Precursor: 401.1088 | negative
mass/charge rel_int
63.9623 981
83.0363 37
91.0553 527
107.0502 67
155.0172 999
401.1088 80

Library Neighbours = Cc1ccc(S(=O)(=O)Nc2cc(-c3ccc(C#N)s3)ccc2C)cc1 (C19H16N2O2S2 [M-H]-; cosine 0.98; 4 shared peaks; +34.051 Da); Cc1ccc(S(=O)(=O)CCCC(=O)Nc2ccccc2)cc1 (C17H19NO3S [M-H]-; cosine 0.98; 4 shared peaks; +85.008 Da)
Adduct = [M-H]-
Neutral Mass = 402.1162
Formula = C19H19FN4O3S
Fragments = 155.0172 C7H7O2S-; 91.0553 C7H7-; 83.0363 C2H3N4-; 63.9623 O2S-
Smiles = Cc1ccc(S(=O)(=O)CCC(=O)Nc2ncn(Cc3cccc(F)c3)n2)cc1
Instrument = Orbitrap ID-X, MSn scans merged into one pseudo-MS2
Collision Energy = merged NCE 20/30/40/60
